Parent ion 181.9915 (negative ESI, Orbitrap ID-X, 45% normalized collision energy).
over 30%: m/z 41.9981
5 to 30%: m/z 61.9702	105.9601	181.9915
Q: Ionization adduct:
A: [M-H]-
Q: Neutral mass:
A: 182.9990
Q: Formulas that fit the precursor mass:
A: C5H7F2NS2 (-0.1 ppm), C7H5NO3S (-1.3 ppm), C4H3F2NO5 (+4.6 ppm)
Q: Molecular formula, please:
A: C7H5NO3S
Q: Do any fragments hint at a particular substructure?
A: 41.9981 = cyanate
Q: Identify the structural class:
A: Organoheterocyclic compounds / Benzothiazoles
Q: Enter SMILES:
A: O=C1NS(=O)(=O)c2ccccc21
Q: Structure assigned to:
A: saccharin
